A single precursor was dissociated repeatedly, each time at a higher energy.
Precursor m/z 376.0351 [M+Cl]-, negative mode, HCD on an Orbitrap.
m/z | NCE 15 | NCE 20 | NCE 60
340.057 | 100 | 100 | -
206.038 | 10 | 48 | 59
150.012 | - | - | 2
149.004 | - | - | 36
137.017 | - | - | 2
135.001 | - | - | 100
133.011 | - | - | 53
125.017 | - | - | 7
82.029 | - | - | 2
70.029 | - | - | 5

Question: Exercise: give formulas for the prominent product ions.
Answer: 340.057 C17H14N3OS2-
Question: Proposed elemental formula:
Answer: C17H15N3OS2
Question: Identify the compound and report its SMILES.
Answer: CC(O)(CNc1nc2cnccc2s1)c1cc2ccccc2s1
